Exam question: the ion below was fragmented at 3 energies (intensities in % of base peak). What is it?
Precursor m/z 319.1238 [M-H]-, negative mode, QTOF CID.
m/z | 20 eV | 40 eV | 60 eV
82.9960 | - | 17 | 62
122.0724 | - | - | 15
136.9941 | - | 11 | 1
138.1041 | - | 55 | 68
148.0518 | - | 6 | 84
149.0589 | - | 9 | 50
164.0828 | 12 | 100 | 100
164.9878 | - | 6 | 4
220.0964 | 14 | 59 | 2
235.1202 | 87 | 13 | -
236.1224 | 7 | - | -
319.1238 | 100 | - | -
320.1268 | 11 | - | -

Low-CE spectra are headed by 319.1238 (C15H19N4O2S-); high-CE spectra are headed by 164.0828 (C8H10N3O-).
Fragments: 235.1202 C11H15N4O2-, 220.0964 C10H12N4O2-, 164.0828 C8H10N3O-, 148.0518 C7H6N3O-, 138.1041 C7H12N3-, 122.0724 C6H8N3-, 82.9960 C4H3S-
Formula: C15H20N4O2S
Smiles: CN(CC(=O)Nc1cc(C(C)(C)C)n[nH]1)C(=O)c1cccs1
Name: N-(3-tert-butyl-1H-pyrazol-5-yl)-2-[N-methyl-1-(thiophen-2-yl)formamido]acetamide
